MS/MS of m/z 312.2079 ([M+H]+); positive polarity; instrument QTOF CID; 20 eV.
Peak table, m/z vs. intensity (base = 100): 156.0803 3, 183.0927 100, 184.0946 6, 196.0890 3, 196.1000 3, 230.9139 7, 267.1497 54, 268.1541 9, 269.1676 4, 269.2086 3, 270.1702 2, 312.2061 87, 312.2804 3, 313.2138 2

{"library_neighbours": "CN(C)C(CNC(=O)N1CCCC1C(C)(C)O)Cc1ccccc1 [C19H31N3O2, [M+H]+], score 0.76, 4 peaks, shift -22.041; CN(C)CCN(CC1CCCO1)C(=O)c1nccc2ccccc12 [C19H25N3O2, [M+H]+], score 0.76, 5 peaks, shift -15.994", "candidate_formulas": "C19H25N3O (+2.8 ppm), C9H26FN9S (-3.1 ppm), C9H23F2N9O (+4.1 ppm); 15 CHNOPSFCl formulas within 10 ppm", "formula": "C19H25N3O", "fragments": "269.1676 C17H21N2O+; 267.1497 C17H19N2O+; 183.0927 C12H11N2+", "neutral_losses": "C2H7N (dimethylamine or ethylamine) to 267.1497", "name": "5-{3-[(dimethylamino)methyl]phenyl}-N-[(oxolan-2-yl)methyl]pyridin-2-amine", "smiles": "CN(C)Cc1cccc(-c2ccc(NCC3CCCO3)nc2)c1"}
